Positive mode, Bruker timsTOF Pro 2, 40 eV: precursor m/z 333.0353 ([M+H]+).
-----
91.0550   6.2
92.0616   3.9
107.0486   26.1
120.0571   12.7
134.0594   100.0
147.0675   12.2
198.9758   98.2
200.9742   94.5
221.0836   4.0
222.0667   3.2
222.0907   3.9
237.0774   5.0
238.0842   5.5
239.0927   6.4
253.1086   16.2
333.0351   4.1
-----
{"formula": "C14H13BrN4O", "fragments": "253.1086 C14H13N4O+; 198.9758 C8H8BrO+; 134.0594 C8H8NO+; 120.0571 C6H6N3+; 107.0486 C7H7O+", "groups": "methoxy; benzene ring; pyridine; pyrazole; aryl bromide", "smiles": "COc1ccc(CNc2cnc3[nH]ncc3c2)c(Br)c1", "name": "N-[(2-bromo-4-methoxyphenyl)methyl]-1H-pyrazolo[3,4-b]pyridin-5-amine"}
